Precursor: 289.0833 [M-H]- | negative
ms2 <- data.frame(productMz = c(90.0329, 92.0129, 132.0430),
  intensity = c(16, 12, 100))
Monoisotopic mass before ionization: 290.0903
Identify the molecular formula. C14H14N2O5
Translate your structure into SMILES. C(=O)(c1cc2nc(C)ccc2o1)N1CCOC(C(=O)O)C1
Which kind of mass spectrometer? Bruker timsTOF Pro 2
Energy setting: 60 eV
Collision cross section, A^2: 179.1
